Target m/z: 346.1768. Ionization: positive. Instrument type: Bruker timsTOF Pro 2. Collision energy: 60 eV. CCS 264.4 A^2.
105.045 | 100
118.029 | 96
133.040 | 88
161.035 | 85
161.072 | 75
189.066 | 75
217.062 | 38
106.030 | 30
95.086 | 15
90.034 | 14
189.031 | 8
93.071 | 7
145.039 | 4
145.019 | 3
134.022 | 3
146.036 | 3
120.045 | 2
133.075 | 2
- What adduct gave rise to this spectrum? [M+H]+
- Give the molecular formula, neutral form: C18H23N3O4
- Determine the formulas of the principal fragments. 161.072 C9H9N2O+; 161.035 C8H5N2O2+; 133.040 C7H5N2O+
- Anyone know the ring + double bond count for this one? 9
- Proposed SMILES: c1cc(C(=O)NCC2CCC(C)(C)O2)cc2[nH]c(=O)n(CC)c(=O)c12
